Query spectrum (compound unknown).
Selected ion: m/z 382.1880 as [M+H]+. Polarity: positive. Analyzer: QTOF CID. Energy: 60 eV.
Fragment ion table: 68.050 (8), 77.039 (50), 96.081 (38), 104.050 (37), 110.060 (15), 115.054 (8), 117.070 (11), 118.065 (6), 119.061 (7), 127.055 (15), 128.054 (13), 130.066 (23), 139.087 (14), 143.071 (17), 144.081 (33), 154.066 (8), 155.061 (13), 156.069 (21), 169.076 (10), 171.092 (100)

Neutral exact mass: 381.1801
Precursor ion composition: C20H24N5O3+
Note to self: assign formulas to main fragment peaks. 171.092 C11H11N2+; 156.069 C10H8N2+; 155.061 C10H7N2+; 139.087 C7H11N2O+; 110.060 C6H8NO+; 104.050 C7H6N+; 96.081 C6H10N+; 77.039 C6H5+
What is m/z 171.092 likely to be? C11H11N2+
What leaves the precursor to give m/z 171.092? C9H13N3O3
Which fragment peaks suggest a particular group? 77.039 = phenyl
Molecular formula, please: C20H23N5O3
What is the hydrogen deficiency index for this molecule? 12
What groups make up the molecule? amide; imide; urea; benzene ring; pyrazole
Can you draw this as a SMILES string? CC1(C2CC2)NC(=O)N(CC(=O)NCCc2cnn(-c3ccccc3)c2)C1=O
